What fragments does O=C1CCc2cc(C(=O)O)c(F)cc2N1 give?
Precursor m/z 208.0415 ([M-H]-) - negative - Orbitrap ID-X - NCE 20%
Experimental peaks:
# WEAK
134.0405
# MEDIUM
208.0407 144.0448 150.0354 178.0302
# STRONG
164.0510 162.0354
